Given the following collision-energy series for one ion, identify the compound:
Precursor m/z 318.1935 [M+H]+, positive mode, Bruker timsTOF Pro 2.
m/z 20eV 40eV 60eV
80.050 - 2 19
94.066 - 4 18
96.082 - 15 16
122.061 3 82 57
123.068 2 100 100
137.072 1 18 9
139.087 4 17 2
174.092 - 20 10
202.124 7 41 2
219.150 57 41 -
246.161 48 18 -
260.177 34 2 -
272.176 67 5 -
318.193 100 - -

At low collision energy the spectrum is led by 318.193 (C16H24N5O2+); at high energy, 123.068 (C5H7N4+) takes over.
Fragments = 219.150 C13H19N2O+, 202.124 C13H16NO+, 174.092 C11H12NO+, 139.087 C7H11N2O+, 137.072 C7H9N2O+, 123.068 C5H7N4+, 122.061 C7H8NO+, 96.082 C6H10N+
Formula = C16H23N5O2
Smiles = COc1ccnc(CNC2CCCCC2n2cc(CO)nn2)c1
